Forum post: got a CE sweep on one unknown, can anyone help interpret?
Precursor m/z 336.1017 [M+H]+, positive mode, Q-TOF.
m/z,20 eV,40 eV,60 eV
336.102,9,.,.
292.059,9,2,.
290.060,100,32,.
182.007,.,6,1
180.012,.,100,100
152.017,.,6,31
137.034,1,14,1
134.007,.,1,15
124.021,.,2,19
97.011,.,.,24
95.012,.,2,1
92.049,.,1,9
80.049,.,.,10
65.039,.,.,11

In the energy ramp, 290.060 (C13H12N3O3S+) starts as the base peak and 180.012 (C8H6NO2S+) ends as it.
Determine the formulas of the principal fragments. 290.060 C13H12N3O3S+; 180.012 C8H6NO2S+; 152.017 C7H6NOS+; 137.034 C6H5N2O2+; 134.007 C7H4NS+; 124.021 C6H6NS+
Neutral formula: C15H17N3O4S
SMILES: CCOC(=O)c1c(NC(=O)c2ccc(=O)n(C)n2)sc(C)c1C
